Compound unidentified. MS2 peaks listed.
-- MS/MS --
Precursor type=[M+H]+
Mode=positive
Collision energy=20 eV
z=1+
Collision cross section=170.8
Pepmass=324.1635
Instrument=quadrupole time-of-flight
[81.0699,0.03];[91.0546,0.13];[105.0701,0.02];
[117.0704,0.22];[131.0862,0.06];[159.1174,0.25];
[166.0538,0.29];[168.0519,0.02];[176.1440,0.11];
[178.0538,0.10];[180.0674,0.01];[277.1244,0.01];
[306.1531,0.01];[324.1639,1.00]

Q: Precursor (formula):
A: C17H26NO3S+
Q: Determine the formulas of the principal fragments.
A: 166.0538 C5H12NO3S+; 159.1174 C12H15+; 117.0704 C9H9+
Q: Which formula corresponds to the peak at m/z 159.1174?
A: C12H15+
Q: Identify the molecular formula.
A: C17H25NO3S
Q: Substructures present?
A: amide; benzene ring; piperidine
Q: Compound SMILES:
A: c1cccc(CC2CCCCN2C(=O)CS(=O)(=O)CCC)c1
